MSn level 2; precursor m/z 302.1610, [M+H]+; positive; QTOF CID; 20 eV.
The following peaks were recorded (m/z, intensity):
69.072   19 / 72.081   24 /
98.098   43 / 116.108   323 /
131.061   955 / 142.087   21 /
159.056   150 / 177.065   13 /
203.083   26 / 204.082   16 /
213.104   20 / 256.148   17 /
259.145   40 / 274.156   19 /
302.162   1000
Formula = C15H19N5O2
Smiles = CC1(C)CN(C(=O)Cc2ccc(-n3cnnn3)cc2)CCO1
